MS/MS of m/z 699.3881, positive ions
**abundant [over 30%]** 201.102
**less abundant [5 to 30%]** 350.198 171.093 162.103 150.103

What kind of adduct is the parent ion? [2M+H]+
How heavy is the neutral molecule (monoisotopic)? 349.1903
Molecular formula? C20H23N5O
Major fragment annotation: 350.198 C20H24N5O+, 201.102 C12H13N2O+, 171.093 C11H11N2+, 162.103 C9H12N3+, 150.103 C8H12N3+
Write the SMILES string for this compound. N#Cc1cccc(C2CN(Cc3nnc(C4CC4)n3C3CC3)CCO2)c1
MS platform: Bruker timsTOF Pro 2
CE: 60 eV
Collision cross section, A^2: 249.7
